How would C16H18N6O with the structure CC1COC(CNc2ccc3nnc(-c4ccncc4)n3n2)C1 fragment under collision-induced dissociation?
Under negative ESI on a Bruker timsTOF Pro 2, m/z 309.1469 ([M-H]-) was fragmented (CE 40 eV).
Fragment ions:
strong (>30%): 196.0632
medium (5-30%): 211.0733 168.0569 117.0455 141.0463 184.0630
weak (<5%): 169.0525 171.0666
